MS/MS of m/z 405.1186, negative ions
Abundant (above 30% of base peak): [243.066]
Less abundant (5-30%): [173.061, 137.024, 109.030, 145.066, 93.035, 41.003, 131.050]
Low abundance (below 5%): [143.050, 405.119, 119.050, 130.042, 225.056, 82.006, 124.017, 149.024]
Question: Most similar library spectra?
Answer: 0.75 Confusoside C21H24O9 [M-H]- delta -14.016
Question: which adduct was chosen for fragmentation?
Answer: [M-H]-
Question: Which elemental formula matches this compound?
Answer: C20H22O9
Question: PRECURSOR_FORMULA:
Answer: C20H21O9-
Question: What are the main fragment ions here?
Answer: 243.066 C14H11O4-; 137.024 C7H5O3-; 130.042 C9H6O-; 119.050 C8H7O-; 109.030 C6H5O2-; 93.035 C6H5O-; 41.003 C2HO-
Question: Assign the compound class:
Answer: Phenylpropanoids and polyketides > Stilbenes > Stilbene glycosides
Question: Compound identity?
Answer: tetrahydroxyl diphenylethylene-2-o-glucoside
Question: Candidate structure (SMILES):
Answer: OCC1OC(Oc2c(O)cc(O)cc2C=Cc2ccc(O)cc2)C(O)C(O)C1O
Question: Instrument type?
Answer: Orbitrap ID-X, MSn scans merged into one pseudo-MS2
Question: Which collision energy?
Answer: NCE 20/30/40/60 merged
